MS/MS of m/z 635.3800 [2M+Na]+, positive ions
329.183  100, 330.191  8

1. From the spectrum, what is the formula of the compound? C17H26N2O3
2. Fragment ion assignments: 329.183 C17H26N2NaO3+
3. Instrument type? Bruker timsTOF Pro 2
4. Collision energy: stepped 20/40/60 eV
5. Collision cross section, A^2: 244.1
